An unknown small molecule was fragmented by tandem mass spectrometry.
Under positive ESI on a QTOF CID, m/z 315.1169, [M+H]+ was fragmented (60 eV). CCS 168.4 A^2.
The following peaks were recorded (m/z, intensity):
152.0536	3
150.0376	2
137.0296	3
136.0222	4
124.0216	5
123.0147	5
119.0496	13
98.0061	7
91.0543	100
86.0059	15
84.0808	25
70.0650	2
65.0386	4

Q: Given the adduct [M+H]+, what is the neutral mass? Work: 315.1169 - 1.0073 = 314.1096 Da.
Formula: C17H18N2O2S, +2.3 ppm, RDBE 10 (one of 54 candidates at 10 ppm).
Fragments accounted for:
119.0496 C8H7O+, loss of C9H12N2OS
98.0061 C4H4NS+, loss of C13H15NO2
91.0543 C7H7+, loss of C10H12N2O2S; benzyl/tropylium
86.0059 C3H4NS+, loss of C14H15NO2
84.0808 C5H10N+, loss of C12H9NO2S; tetrahydropyridinium (piperidine type)
Annotation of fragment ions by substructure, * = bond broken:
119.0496 *C1Cc2ccccc2O1
98.0061 *C(*)c1nccs1
91.0543 *Cc1ccccc1*
86.0059 *c1nccs1
Formula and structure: C17H18N2O2S; O=C(C1Cc2ccccc2O1)N1CCCCC1c1nccs1
